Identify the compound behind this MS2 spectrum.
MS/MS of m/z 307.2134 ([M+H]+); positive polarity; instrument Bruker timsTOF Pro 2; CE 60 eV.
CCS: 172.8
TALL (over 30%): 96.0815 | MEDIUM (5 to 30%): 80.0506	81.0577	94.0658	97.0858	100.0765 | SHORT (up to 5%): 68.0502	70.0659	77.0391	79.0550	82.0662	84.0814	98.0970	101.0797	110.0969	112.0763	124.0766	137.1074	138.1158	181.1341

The [M+H]+ assignment implies a neutral mass of 307.2134 - 1.0073 = 306.2061 Da.
A 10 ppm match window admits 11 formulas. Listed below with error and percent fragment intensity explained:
C16H26N4O2 +1.8 ppm, 96%
C13H27FN4O3 -1.9 ppm, 95%
C9H23FN10O +6.8 ppm, 95%
Rather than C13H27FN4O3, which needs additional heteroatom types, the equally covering C16H26N4O2 is selected (+1.8 ppm, RDBE 6).
Main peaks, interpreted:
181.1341 C10H17N2O+, loss of C6H10N2O
138.1158 C8H14N2+, loss of C8H13N2O2
112.0763 C6H10NO+, loss of C10H17N3O
100.0765 C5H10NO+, loss of C11H17N3O; methylene-morpholinium
96.0815 C6H10N+, loss of C10H17N3O2
94.0658 C6H8N+, loss of C10H19N3O2
81.0577 C5H7N+, loss of C11H20N3O2
80.0506 C5H6N+, loss of C11H21N3O2
Parts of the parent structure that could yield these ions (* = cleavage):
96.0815 *CN1CCCC(*)C1
94.0658 *CN1CCCC(*)C1
81.0577 *C1CCCN(*)C1
80.0506 *C1CCCN(*)C1
The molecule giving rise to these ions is Cc1cc(C)n(C2CCCN(CC(=O)N3CCOCC3)C2)n1 (C16H26N4O2).
